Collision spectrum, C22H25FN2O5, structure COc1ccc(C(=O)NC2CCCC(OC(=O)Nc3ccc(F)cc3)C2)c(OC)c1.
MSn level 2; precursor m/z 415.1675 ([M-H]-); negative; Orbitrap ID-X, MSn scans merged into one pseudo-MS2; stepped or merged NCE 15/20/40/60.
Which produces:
41.9983(583); 92.0269(51); 107.0503(25); 137.0608(20); 140.0717(179); 278.1397(999)
